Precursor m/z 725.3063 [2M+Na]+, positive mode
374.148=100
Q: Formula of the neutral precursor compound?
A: C20H21N3O3
Q: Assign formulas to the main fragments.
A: 374.148 C20H21N3NaO3+
Q: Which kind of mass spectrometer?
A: Bruker timsTOF Pro 2
Q: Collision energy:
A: 40 eV
Q: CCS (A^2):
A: 251.9
